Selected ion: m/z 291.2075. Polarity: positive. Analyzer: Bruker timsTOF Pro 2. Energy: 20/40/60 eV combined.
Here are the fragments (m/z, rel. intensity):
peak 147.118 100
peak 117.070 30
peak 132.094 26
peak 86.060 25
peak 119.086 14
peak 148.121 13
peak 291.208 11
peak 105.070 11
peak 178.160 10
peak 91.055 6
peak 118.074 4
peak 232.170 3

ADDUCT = [M+H]+
PRECURSOR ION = C17H27N2O2+
DIAGNOSTIC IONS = 91.055 = benzyl/tropylium
FORMULA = C17H26N2O2
GROUPS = amide; secondary amine; benzene ring; morpholine
SMILES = CN(Cc1ccc(C(C)(C)C)cc1)C(=O)C1COCCN1
